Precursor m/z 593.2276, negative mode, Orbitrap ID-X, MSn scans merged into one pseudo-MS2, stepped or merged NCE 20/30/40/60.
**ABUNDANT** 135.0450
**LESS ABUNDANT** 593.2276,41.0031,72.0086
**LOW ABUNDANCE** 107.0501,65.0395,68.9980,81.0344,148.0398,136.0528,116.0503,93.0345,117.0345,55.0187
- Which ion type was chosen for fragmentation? [M-H]-
- Exact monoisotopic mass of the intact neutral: 594.2366
- Formulas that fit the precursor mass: C35H34N2O7 (-2.9 ppm), C19H39FN6O12S (+3.0 ppm), C22H42O18 (-3.8 ppm); 318 CHNOPSFCl formulas within 5 ppm
- Write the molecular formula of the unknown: C35H34N2O7
- For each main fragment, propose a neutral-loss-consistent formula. 135.0450 C8H7O2-; 72.0086 C2H2NO2-; 41.0031 C2HO-
- How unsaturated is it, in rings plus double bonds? 20
- Class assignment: Amino acids, peptides, and analogues
- Putative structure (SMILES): Cc1cc(CNC(CO)C(=O)O)c(OCc2cccc(C#N)c2)cc1OCc1cccc(-c2ccc3c(c2)OCCO3)c1C
